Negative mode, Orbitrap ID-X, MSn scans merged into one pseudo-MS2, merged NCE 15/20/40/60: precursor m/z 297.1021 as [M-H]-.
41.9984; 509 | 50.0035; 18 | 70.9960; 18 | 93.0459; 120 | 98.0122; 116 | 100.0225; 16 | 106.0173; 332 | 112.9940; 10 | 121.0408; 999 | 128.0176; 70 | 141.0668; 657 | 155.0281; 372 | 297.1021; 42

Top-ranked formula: C12H18N4O3S. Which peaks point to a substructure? 41.9984 = cyanate. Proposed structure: CNC(=O)c1ccsc1NC(=O)NC(C(N)=O)C(C)C.
